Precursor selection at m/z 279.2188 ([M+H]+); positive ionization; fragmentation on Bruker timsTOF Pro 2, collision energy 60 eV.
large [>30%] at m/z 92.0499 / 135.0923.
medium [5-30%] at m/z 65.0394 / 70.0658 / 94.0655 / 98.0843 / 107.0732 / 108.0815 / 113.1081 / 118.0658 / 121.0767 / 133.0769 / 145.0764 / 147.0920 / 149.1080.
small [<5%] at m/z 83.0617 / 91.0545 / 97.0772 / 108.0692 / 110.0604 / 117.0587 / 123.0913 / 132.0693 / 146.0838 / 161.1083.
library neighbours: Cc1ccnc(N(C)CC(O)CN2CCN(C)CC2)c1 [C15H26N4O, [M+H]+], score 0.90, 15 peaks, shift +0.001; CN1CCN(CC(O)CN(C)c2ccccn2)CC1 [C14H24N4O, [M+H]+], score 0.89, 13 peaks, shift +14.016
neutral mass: 278.2107
formula: C15H26N4O
fragments: 147.0920 C9H11N2+; 135.0923 C8H11N2+; 94.0655 C6H8N+; 92.0499 C6H6N+; 70.0658 C4H8N+
rdbe: 5
smiles: Cc1cccc(N(C)CC(O)CN2CCN(C)CC2)n1
name: 1-[methyl(6-methylpyridin-2-yl)amino]-3-(4-methylpiperazin-1-yl)propan-2-ol
